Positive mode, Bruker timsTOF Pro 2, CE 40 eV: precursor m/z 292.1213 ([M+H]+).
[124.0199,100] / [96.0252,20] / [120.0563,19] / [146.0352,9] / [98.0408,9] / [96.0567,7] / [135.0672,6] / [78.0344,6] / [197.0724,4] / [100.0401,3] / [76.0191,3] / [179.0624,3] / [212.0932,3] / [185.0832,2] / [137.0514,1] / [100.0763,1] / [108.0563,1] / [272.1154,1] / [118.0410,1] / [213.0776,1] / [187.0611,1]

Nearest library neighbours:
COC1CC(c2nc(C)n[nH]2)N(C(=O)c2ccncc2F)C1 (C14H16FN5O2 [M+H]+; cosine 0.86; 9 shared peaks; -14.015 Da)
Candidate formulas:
C13H14FN5O2 (+3.0 ppm), C14H23Cl2NO (-5.7 ppm), C9H20ClF2N3O3 (-7.2 ppm), C10H20F3NO3S (+8.3 ppm), C10H18FN5O2S (-8.6 ppm); 28 CHNOPSFCl formulas within 10 ppm
Suggest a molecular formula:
C13H14FN5O2
Top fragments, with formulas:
146.0352 C7H4N3O+, 124.0199 C6H3FNO+, 96.0252 C5H3FN+
2D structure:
COC1CC(c2ncn[nH]2)N(C(=O)c2ccncc2F)C1
